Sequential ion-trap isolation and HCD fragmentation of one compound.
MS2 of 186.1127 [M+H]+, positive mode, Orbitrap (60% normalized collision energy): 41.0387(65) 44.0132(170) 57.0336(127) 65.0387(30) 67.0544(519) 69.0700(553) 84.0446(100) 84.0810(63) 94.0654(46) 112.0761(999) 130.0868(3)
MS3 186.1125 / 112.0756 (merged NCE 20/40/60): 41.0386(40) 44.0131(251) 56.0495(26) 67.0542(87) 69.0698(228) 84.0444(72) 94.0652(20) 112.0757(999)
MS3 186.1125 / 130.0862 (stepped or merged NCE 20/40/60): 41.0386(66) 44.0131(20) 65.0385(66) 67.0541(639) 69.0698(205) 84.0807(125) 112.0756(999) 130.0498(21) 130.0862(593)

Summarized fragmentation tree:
C9H16NO3+, minus C3H6O2 gives C6H10NO+
C9H16NO3+, minus C3H4O gives C6H12NO2+
1. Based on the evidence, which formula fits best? C9H15NO3
2. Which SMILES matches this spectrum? CCC(=O)NC1CCC(C(=O)O)C1
